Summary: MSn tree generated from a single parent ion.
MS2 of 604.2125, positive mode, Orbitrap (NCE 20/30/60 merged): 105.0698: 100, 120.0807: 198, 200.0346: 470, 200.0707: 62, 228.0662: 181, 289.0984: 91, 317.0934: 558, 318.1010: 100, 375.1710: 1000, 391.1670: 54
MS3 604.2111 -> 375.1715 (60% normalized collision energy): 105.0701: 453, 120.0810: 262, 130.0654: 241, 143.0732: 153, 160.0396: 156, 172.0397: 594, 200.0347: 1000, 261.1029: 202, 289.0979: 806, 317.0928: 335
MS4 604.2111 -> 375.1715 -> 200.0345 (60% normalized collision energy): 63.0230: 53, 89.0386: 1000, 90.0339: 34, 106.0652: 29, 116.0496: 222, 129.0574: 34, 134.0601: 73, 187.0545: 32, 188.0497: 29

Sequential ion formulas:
C32H34N3O7S+ -(C9H11NO4S)-> C23H23N2O3+
What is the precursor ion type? [M+H]+. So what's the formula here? C32H33N3O7S. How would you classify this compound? Quinolines and derivatives / Pyrroloquinolines. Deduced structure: CCOc1c2c(c(OCC)c3ncccc13)CN(c1ccc(CS(=O)(=O)NC(=O)Cc3ccccc3OC)cc1C)C2=O.
